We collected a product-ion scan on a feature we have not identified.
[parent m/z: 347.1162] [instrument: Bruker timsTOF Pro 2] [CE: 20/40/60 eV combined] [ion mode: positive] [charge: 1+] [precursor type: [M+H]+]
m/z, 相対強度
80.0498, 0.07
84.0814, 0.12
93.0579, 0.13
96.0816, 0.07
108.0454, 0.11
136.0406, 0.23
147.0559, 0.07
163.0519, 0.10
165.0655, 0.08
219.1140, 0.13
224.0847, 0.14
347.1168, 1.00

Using [M+H]+, the arithmetic 347.1162 - 1.0073 gives 346.1089 Da for M.
Accurate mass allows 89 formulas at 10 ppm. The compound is C18H19ClN2O3 (+1.5 ppm, 10 rings plus double bonds).
Annotated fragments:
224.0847 C12H15ClNO+, loss of C6H5NO2
165.0655 C8H9N2O2+, loss of C10H11ClO
147.0559 C8H7N2O+, loss of C10H13ClO2
136.0406 C7H6NO2+, loss of C11H14ClNO
108.0454 C6H6NO+, loss of C12H14ClNO2
96.0816 C6H10N+, loss of C12H10ClNO3
93.0579 C6H7N+, loss of C12H13ClNO3
84.0814 C5H10N+, loss of C13H10ClNO3; tetrahydropyridinium (piperidine type)
80.0498 C5H6N+, loss of C13H14ClNO3
Fragment-to-structure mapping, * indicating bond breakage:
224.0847 *CN1CCC(Oc2ccccc2Cl)CC1
136.0406 *Cc1ncccc1C(=O)O
108.0454 *C(=O)c1cccnc1*
96.0816 *CN1CCC(*)CC1
With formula C18H19ClN2O3, the structure that explains the spectrum is O=C(O)c1cccnc1CN1CCC(Oc2ccccc2Cl)CC1.
